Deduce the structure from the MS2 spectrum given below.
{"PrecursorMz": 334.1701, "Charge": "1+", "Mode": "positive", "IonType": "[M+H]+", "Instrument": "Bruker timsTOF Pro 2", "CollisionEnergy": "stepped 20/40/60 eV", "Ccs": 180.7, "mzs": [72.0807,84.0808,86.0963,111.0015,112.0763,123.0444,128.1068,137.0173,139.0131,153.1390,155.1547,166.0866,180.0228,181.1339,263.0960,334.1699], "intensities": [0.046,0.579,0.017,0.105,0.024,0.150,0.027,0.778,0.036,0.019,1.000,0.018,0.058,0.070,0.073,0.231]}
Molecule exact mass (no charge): 333.1623
What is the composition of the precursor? C16H24N5OS+
Major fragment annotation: 263.0960 C12H15N4OS+; 181.1339 C10H17N2O+; 180.0228 C7H6N3OS+; 155.1547 C9H19N2+; 137.0173 C6H5N2S+; 84.0808 C5H10N+; 72.0807 C4H10N+
m/z 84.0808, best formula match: C5H10N+
List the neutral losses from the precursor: C4H9N (pyrrolidine) to 263.0960
Which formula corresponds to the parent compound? C16H23N5OS
Anyone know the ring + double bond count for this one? 8
List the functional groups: tertiary amine, urea, pyrrolidine, imidazole, thiazole
Structural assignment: c1cn2cc(CNC(=O)N3CCCC3CN3CCCC3)nc2s1
